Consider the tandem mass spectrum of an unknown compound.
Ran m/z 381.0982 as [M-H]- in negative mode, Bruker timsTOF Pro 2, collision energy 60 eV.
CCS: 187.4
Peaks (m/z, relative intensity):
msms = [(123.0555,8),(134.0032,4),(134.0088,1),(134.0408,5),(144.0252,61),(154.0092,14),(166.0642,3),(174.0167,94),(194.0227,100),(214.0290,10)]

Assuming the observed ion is [M-H]-, M is 381.0982 + 1.0073 = 382.1055 Da.
Accurate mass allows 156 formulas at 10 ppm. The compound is C17H14F4N4O2 (+0.5 ppm, 11 rings plus double bonds).
Fragment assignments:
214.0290 C10H4F4N-, loss of C7H9N3O2
194.0227 C10H3F3N-, loss of C7H10FN3O2
144.0252 C9H3FN-, loss of C8H10F3N3O2
134.0408 C8H5FN-, loss of C9H8F3N3O2
123.0555 C6H7N2O-, loss of C11H6F4N2O
Observed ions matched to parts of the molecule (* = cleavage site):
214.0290 *C(c1c[nH]c2cccc(F)c12)C(F)(F)F
144.0252 *C(*)c1c[nH]c2cccc(F)c12
134.0408 *c1c[nH]c2cccc(F)c12
123.0555 *c1cn2c(n1)COCC2
Everything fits O1CCn2cc(C(=O)NC(c3c[nH]c4cccc(F)c34)C(F)(F)F)nc2C1, a C17H14F4N4O2 molecule.
